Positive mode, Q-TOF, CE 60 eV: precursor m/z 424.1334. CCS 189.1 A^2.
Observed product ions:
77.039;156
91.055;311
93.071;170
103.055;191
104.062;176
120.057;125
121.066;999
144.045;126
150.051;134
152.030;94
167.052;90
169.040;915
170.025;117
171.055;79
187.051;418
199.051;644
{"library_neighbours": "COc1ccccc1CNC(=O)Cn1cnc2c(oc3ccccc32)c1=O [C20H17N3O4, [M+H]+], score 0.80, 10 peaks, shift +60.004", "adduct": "[M+H]+", "neutral_mass": "423.1253", "formula": "C22H21N3O4S", "rdbe": "14", "smiles": "O=S(C)c1ccc(C(C)N(C)C(=O)Cn2cnc3c(oc4ccccc43)c2=O)cc1"}
